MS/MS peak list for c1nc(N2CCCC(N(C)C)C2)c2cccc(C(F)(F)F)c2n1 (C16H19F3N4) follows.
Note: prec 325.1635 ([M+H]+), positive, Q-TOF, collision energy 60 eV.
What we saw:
Intense [30-100%] | 177.026,238.059,197.033
Moderate [5-30%] | 252.074,226.059,157.064,280.105,218.053,179.041
Faint [0-5%] | 191.042,183.079,84.081
Ion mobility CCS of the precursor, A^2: 171.5
